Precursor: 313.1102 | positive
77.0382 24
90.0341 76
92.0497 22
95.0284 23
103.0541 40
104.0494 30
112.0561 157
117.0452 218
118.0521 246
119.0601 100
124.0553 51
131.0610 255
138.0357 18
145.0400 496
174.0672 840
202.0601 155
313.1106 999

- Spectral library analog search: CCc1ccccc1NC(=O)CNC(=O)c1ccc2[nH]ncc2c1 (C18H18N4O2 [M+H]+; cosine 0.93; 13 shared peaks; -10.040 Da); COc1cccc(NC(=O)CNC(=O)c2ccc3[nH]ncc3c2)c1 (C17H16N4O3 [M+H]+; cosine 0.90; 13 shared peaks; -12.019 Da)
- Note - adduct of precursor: [M+H]+
- Molecular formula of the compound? C16H13FN4O2
- Give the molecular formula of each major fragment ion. 145.0400 C8H5N2O+, 118.0521 C7H6N2+, 117.0452 C7H5N2+
- Substructure-indicative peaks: 77.0382 = phenyl
- Which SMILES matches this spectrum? N(C(=O)CNC(=O)c1ccc2[nH]ncc2c1)c1cccc(F)c1
- Which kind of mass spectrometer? Bruker timsTOF Pro 2
- Energy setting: stepped 20/40/60 eV
- CCS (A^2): 191.1
